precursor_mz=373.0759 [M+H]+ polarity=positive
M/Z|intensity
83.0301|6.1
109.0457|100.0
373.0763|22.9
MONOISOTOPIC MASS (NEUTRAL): 372.0677. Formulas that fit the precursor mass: C12H13F5N4O2S (+1.8 ppm), C19H14ClFN2O3 (+2.5 ppm), C10H10F2N10O2S (+2.5 ppm), C14H14F2N4O4S (-4.7 ppm); 172 CHNOPSFCl formulas within 10 ppm. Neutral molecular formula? C19H14ClFN2O3. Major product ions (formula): 109.0457 C7H6F+. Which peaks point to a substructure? 109.0457 = fluorobenzyl. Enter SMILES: Cc1cc(=O)c(C(=O)OCc2ccccc2F)nn1-c1ccc(Cl)cc1. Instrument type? Bruker timsTOF Pro 2. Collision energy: stepped 20/40/60 eV. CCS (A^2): 184.6.
